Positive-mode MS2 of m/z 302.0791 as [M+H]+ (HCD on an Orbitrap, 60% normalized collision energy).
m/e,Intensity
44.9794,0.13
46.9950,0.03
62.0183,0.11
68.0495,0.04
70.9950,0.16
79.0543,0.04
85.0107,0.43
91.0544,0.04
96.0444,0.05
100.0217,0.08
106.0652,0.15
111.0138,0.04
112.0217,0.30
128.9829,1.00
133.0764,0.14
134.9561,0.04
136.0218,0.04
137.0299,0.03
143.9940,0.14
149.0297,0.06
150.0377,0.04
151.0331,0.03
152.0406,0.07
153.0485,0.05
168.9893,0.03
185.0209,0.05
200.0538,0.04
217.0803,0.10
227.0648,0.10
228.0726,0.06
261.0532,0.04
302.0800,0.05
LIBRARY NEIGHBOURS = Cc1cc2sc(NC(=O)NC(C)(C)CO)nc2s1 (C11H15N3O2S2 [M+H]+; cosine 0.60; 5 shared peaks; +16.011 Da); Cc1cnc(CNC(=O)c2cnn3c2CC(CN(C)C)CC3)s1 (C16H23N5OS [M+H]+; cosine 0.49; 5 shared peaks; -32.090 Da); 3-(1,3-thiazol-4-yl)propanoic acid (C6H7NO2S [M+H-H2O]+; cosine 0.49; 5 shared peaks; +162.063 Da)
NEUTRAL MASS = 301.0707
CANDIDATE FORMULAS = C10H17ClFNO6 (-3.4 ppm), C13H12N5O2P (-3.4 ppm), C15H15N3S2 (+3.6 ppm), C11H15N3O5S (-4.7 ppm); 27 CHNOPSFCl formulas within 5 ppm
FORMULA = C15H15N3S2
FRAGMENTS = 112.0217 C5H6NS+, 106.0652 C7H8N+, 100.0217 C4H6NS+
SMILES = N(c1ccc(C)cc1)c1nc(-c2sc(C)nc2C)cs1
NAME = (2',4'-Dimethyl-[4,5']bithiazolyl-2-yl)-p-tolyl-amine
